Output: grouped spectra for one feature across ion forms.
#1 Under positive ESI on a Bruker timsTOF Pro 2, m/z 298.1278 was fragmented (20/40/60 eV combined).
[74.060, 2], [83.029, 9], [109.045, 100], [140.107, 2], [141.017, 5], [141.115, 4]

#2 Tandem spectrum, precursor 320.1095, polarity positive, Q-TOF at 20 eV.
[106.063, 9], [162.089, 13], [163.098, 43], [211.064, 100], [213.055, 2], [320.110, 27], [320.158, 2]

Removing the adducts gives 297.1205 from 298.1278 as [M+H]+; 297.1203 from 320.1095 as [M+Na]+.
{"formula": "C15H20FNO2S", "fragments": "from the [M+H]+ precursor, 141.115 C8H15NO+, 141.017 C7H6FS+, 109.045 C7H6F+", "smiles": "CC(C(=O)NC1CCCC1)S(=O)Cc1ccc(F)cc1"}
